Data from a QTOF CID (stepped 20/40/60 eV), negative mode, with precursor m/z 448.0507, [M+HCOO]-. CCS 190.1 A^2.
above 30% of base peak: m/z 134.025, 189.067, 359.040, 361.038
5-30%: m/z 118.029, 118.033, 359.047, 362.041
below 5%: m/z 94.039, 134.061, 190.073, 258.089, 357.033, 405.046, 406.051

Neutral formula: C18H18BrN3O3
Which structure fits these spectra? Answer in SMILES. NC(=O)CN(CCn1c(=O)oc2ccccc21)Cc1ccc(Br)cc1
